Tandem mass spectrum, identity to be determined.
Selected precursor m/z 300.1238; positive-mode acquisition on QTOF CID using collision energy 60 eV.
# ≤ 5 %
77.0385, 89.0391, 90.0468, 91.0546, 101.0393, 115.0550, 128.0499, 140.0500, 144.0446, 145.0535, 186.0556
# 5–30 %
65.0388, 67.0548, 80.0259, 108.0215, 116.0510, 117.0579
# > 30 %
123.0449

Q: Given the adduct [M+H]+, what is the neutral mass? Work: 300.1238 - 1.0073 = 299.1165 Da.
Candidate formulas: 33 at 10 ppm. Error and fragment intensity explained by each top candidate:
C10H17N7O2S +0.3 ppm, 99%
C17H17NO4 +2.6 ppm, 100%
C11H18N5O3P +6.0 ppm, 99%
C10H14FN7O3 +7.7 ppm, 99%
C17H17NO4 is favoured by the fragmentation data (+2.6 ppm; RDBE 10).
My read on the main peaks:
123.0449 C7H7O2+, loss of C10H11NO2
117.0579 C8H7N+, loss of C9H11O4
116.0510 C8H6N+, loss of C9H12O4
108.0215 C6H4O2+, loss of C11H14NO2
80.0259 C5H4O+, loss of C12H14NO3
67.0548 C5H7+, loss of C12H11NO4
65.0388 C5H5+, loss of C12H13NO4
The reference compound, CCc1ccc(C(=O)N2CCc3cc(C(=O)OC)ccc32)o1, has the formula C17H17NO4.
